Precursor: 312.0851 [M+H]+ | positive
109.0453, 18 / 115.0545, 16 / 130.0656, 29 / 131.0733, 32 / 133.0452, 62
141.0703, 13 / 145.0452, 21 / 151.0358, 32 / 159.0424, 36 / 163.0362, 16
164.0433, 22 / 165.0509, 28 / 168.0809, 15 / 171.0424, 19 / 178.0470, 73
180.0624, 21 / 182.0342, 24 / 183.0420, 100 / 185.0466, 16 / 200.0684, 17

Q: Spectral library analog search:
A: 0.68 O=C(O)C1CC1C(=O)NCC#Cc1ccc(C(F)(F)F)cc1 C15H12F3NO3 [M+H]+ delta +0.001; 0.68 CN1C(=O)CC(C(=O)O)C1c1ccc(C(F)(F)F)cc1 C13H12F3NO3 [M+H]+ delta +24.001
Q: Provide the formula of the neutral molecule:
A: C15H12F3NO3
Q: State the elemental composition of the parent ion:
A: C15H13F3NO3+
Q: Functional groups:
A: carboxylic acid, amide, benzene ring, trifluoromethyl, alkyne
Q: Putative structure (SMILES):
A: O=C(O)C1(C(=O)NCC#Cc2ccc(C(F)(F)F)cc2)CC1
Q: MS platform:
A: Bruker timsTOF Pro 2
Q: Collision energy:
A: 60 eV
Q: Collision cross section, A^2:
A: 171.9
